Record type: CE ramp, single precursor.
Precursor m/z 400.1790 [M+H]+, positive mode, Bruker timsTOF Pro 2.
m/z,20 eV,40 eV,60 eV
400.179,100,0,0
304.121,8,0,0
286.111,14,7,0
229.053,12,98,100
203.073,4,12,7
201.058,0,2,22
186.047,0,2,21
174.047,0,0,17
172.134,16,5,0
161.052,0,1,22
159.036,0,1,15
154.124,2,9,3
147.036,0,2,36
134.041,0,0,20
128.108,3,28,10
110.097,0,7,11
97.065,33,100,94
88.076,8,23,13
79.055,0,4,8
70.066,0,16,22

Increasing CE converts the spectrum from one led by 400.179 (C20H23FN5O3+) to one led by 229.053 (C11H6FN4O+).
FORMULA: C20H22FN5O3
SMILES: CC1CN(C(=O)Nc2ccn(-c3ccc(C#N)cc3F)n2)CC2(CCOC2C)O1
